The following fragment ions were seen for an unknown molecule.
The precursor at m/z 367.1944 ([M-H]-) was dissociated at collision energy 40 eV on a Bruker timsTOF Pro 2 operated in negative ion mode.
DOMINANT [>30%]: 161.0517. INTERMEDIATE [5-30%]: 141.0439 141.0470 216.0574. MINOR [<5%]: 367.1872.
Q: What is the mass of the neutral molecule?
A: 368.2012
Q: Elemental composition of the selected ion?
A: C21H24FN4O-
Q: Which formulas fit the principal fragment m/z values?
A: 216.0574 C11H7FN3O-; 161.0517 C9H6FN2-; 141.0439 C9H5N2-
Q: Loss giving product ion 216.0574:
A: C10H17N
Q: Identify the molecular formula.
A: C21H25FN4O
Q: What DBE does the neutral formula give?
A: 11
Q: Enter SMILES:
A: C1C=CCCC12CCCN(C(=O)NCc1ccc(-n3ccnc3)c(F)c1)C2
